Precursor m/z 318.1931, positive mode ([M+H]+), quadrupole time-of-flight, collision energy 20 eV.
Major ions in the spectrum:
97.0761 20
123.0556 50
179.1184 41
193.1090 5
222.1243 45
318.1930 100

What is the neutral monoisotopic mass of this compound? 317.1852
Which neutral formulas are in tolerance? C11H26F3N5S (-0.9 ppm), C16H23N5O2 (+2.0 ppm), C13H27ClF3N3 (+4.0 ppm); 15 CHNOPSFCl formulas within 10 ppm
What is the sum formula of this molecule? C16H23N5O2
Annotated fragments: 222.1243 C11H16N3O2+; 179.1184 C10H15N2O+; 123.0556 C6H7N2O+; 97.0761 C5H9N2+
What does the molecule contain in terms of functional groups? amide; pyrazole
Please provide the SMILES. CCc1nnc(CC2CCC(NC(=O)c3c(C)cnn3C)C2)o1
